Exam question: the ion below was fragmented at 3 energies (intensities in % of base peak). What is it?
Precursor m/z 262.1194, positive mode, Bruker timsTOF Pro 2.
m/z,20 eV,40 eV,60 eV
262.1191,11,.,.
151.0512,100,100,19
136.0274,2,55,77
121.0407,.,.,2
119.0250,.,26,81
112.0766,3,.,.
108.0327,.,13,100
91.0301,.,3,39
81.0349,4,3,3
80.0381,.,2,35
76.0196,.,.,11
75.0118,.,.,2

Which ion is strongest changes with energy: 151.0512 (C7H7N2O2+) at the low end, 108.0327 (C5H4N2O+) at the high end.
Adduct	[M+H]+
Fragments	151.0512 C7H7N2O2+; 136.0274 C6H4N2O2+; 119.0250 C6H3N2O+; 108.0327 C5H4N2O+; 91.0301 C5H3N2+; 80.0381 C4H4N2+; 76.0196 C5H2N+
Formula	C13H15N3O3
Smiles	COc1ccc(NC(=O)N(C)Cc2ccco2)cn1
